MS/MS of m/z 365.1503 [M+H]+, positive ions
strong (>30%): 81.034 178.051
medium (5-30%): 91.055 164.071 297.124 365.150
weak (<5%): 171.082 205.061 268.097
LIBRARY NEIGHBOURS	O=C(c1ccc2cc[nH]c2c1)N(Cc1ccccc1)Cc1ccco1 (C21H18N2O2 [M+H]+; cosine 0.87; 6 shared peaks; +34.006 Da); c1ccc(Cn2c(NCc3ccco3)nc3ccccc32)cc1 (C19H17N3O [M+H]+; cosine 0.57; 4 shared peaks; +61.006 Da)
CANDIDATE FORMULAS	C21H20N2O4 (+2.0 ppm), C19H17FN6O (-4.8 ppm), C11H19ClF2N10 (-5.6 ppm), C10H22F2N4O8 (+6.7 ppm); 97 CHNOPSFCl formulas within 10 ppm
FORMULA	C21H20N2O4
FRAGMENTS	297.124 C17H17N2O3+; 205.061 C10H9N2O3+; 178.051 C9H8NO3+; 91.055 C7H7+; 81.034 C5H5O+
DIAGNOSTIC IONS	91.055 = benzyl/tropylium
SMILES	NC(=O)COc1cccc(C(=O)N(Cc2ccccc2)Cc2ccco2)c1
INSTRUMENT	Bruker timsTOF Pro 2
COLLISION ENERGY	20 eV
CCS	185.4
